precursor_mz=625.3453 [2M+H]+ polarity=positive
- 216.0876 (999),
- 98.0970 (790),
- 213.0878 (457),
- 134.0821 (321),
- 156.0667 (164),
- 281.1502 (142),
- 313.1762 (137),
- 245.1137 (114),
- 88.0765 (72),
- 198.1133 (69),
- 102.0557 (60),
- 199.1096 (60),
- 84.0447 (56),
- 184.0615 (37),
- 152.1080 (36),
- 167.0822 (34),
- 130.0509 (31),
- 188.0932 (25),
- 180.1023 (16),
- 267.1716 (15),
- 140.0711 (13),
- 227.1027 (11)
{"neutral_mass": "312.1685", "formula": "C15H24N2O5", "groups": "carboxylic acid, amide, lactam, methoxy", "smiles": "COCCN(CC(=O)O)C(=O)C1CC(=O)N(C2CCCC2)C1", "name": "2-[1-(1-cyclopentyl-5-oxopyrrolidin-3-yl)-N-(2-methoxyethyl)formamido]acetic acid", "instrument": "Bruker timsTOF Pro 2", "collision_energy": "60 eV", "ccs": "243.3"}
